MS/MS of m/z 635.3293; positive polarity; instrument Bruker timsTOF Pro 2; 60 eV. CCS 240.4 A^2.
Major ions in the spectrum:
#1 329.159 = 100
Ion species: [2M+Na]+. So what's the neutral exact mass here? 306.1692. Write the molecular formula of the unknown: C15H22N4O3. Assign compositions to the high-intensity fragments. 329.159 C15H22N4NaO3+.
